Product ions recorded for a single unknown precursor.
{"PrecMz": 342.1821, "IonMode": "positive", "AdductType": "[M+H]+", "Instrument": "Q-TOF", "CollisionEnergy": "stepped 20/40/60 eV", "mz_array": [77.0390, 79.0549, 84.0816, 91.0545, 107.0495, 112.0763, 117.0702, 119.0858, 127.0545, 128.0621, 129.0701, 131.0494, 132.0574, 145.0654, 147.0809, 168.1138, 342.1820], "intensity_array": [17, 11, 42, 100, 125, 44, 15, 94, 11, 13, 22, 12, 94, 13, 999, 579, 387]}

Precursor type [M+H]+; M(neutral) = 342.1821 - 1.0073 = 341.1748 Da.
Entry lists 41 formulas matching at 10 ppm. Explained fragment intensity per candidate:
C12H23N9OS +0.6 ppm, 98%
C19H23N3O3 +2.6 ppm, 98%
C13H24N7O2P +5.6 ppm, 98%
Coverage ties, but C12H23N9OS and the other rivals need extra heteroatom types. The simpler C19H23N3O3 is right (+2.6 ppm; RDBE 10).
Sub-formulas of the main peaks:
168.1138 C8H14N3O+, loss of C11H10O2
147.0809 C10H11O+, loss of C9H13N3O2
132.0574 C7H6N3+, loss of C12H18O3
107.0495 C7H7O+, loss of C12H17N3O2
91.0545 C7H7+, loss of C12H17N3O3; benzyl/tropylium
Matched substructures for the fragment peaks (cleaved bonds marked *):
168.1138 *N1CCC(c2nc(C)no2)CC1
147.0809 *C1CCCc2c(O)cccc21
107.0495 *Cc1c(*)cccc1O
Answer: C19H23N3O3, Cc1noc(C2CCN(C(=O)C3CCCc4c(O)cccc43)CC2)n1
Stereochemistry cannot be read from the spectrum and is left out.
